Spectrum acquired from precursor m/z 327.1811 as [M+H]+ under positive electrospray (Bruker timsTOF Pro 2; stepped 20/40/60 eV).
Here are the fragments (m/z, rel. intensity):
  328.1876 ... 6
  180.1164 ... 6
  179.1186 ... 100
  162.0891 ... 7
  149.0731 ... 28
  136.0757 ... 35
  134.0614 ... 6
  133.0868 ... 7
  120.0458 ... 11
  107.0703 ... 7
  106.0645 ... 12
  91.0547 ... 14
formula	C18H22N4O2
smiles	n1cccc(C(C)NC(=O)N2CCN(c3cccc(O)c3)CC2)c1
